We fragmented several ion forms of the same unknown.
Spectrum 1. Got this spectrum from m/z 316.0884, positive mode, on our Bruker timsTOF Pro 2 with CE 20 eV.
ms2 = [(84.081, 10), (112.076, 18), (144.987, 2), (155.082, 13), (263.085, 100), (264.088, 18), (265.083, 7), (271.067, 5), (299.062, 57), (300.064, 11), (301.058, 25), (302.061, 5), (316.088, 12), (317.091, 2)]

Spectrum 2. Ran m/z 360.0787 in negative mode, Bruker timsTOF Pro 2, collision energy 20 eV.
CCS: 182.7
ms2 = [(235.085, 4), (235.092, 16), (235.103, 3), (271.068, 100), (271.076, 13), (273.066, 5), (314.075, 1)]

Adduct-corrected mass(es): 315.0811 from 316.0884 as [M+H]+; 315.0805 from 360.0787 as [M+HCOO]-.
1. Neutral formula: C13H18ClN3O2S
2. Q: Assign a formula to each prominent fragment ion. from the [M+H]+ precursor, 299.062 C13H16ClN2O2S+, 263.085 C13H15N2O2S+, 155.082 C7H11N2O2+, 112.076 C6H10NO+, 84.081 C5H10N+
3. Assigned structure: NC(=O)N1CCCC(C(=O)NCCc2ccc(Cl)s2)C1
